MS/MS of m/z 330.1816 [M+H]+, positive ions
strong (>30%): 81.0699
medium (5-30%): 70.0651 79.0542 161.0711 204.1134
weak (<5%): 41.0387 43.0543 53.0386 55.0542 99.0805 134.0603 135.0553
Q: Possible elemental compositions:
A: C10H25ClFN7O2 (+0.3 ppm), C9H25FN7O3P (+0.8 ppm), C18H23N3O3 (+1.2 ppm), C13H26F3N3OS (-1.7 ppm), C13H24ClN7O (+3.8 ppm); 17 CHNOPSFCl formulas within 5 ppm
Q: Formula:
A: C18H23N3O3
Q: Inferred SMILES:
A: C1CN(C(=O)C2CCC(C)(C)O2)CCN1c1nc2ccccc2o1
Q: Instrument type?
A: Orbitrap ID-X
Q: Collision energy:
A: NCE 60%
